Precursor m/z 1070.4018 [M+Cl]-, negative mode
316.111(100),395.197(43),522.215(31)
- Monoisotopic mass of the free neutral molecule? 1035.4331
- What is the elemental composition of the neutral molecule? C55H66ClN7O9S
- Top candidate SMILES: N(c1ccc(Cl)cc1)C1CC(C)N(C(C)=O)c2ccc(-c3ccc(C(=O)NCCOCCOCCOCC(=O)NC(C(=O)N4CC(O)CC4C(=O)NCc4ccc(-c5scnc5C)cc4)C(C)(C)C)cc3)cc21
- What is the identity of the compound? MZP-54
- Instrument: Orbitrap ID-X
- Which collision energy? NCE 30
